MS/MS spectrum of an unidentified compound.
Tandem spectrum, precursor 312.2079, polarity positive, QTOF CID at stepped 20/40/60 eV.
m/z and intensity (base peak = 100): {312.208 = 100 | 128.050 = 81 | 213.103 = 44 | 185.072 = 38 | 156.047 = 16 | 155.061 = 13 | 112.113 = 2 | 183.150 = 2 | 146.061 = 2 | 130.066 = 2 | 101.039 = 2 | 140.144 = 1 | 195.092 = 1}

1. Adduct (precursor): [M+H]+
2. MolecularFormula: C19H25N3O
3. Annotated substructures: amide; tertiary amine; benzene ring; pyridine; piperidine
4. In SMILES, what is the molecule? CC1CCN(CCCNC(=O)c2nccc3ccccc23)CC1
